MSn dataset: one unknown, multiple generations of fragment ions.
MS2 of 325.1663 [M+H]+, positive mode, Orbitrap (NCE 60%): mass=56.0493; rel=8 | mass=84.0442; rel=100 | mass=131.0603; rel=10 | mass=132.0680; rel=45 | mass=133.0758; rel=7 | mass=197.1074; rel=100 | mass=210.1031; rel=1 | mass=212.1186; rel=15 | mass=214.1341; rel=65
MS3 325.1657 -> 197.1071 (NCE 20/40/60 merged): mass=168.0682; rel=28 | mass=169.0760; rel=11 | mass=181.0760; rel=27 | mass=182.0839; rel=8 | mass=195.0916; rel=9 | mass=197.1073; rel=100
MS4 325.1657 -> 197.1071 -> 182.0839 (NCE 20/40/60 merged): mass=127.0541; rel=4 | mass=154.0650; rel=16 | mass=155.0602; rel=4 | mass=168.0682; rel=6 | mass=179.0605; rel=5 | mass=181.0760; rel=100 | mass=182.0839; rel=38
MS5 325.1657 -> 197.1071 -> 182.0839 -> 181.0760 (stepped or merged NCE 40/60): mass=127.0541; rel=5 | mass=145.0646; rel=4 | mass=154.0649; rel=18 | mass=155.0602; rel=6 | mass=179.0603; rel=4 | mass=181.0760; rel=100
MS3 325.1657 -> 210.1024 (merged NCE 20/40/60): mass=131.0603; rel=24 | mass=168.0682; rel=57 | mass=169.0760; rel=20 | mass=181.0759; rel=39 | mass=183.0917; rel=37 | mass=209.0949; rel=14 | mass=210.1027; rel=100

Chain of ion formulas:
C18H21N4O2+ -(C5H8N2O2)-> C13H13N2+ -(CH3)-> C12H10N2+ -(H)-> C12H9N2+
C18H21N4O2+ -(C5H9NO2)-> C13H12N3+
Question: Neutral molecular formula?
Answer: C18H20N4O2
Question: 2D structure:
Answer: O=C1CCC(C(=O)N2CCC(c3ccc4cccnc4n3)CC2)N1
